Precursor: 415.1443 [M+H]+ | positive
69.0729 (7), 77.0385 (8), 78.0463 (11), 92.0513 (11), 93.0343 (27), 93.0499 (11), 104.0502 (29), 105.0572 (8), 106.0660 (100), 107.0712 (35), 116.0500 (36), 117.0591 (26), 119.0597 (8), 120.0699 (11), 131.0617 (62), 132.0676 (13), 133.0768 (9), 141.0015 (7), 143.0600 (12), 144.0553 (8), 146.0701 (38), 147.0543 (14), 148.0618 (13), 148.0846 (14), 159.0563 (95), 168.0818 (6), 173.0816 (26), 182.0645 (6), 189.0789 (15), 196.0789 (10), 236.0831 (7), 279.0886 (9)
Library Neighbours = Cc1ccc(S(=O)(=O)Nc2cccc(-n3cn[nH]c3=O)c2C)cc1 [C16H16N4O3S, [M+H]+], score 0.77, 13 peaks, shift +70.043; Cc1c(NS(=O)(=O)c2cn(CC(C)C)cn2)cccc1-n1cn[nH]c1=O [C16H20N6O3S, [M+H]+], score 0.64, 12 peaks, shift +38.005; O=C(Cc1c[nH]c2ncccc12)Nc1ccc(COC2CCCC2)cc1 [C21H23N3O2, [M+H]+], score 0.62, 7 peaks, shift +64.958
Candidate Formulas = C20H22N4O4S (+2.0 ppm), C18H32Cl2O4S (-6.8 ppm), C20H19FN4O5 (+7.4 ppm); 186 CHNOPSFCl formulas within 10 ppm
Formula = C20H22N4O4S
Diagnostic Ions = 77.0385 = phenyl
Groups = aniline nitrogen, sulfonamide, benzene ring
Smiles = Cc1c(NS(=O)(=O)c2ccc(OC3CCCC3)cc2)cccc1-n1cn[nH]c1=O
Instrument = Bruker timsTOF Pro 2
Collision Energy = 60 eV
Ccs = 219.3
